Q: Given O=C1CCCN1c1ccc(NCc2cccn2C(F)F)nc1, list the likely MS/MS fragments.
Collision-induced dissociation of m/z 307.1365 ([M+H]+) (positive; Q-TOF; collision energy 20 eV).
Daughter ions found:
strong (>30%): 190.0985
medium (5-30%): 307.1364 287.1310 130.0470
weak (<5%): 267.1245 240.1135 208.0891 80.0499
